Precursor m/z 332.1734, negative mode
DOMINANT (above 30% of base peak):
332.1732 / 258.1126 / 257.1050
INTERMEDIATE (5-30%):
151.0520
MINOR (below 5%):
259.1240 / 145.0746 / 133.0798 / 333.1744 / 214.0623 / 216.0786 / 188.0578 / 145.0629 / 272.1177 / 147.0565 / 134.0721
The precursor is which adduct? [M-H]-. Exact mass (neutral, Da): 333.1801. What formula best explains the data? C16H23N5O3. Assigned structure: Cc1noc(C)c1C(=O)NCC1OCCN(C)C1c1ccnn1C. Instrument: Bruker timsTOF Pro 2. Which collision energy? 20/40/60 eV combined. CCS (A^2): 178.2.
